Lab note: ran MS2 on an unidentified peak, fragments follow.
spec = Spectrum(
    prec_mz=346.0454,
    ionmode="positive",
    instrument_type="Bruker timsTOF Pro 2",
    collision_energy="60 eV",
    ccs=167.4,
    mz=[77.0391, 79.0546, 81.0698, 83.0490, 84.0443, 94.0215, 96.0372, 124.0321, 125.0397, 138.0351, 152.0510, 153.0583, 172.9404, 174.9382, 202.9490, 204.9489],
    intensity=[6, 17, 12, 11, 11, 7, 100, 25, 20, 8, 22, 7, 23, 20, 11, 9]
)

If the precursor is [M+H]+, then M = 346.0454 - 1.0073 = 345.0381 Da.
The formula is C14H17BrFNO3 (+1.6 ppm, RDBE 6).
Annotated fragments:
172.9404 C6H3BrF+, loss of C8H15NO3
152.0510 C8H7FNO+, loss of C6H11BrO2
125.0397 C7H6FO+, loss of C7H12BrNO2
124.0321 C7H5FO+, loss of C7H13BrNO2
96.0372 C6H5F+, loss of C8H13BrNO3
Substructure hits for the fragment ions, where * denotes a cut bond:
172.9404 *c1ccc(F)cc1Br
125.0397 *COc1ccc(F)cc1*
124.0321 *COc1ccc(F)cc1*
96.0372 *c1ccc(F)cc1*
Here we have 2-(2-bromo-4-fluorophenoxy)-N-[(oxan-3-yl)methyl]acetamide, C14H17BrFNO3, whose SMILES is C1(CNC(=O)COc2ccc(F)cc2Br)CCCOC1.
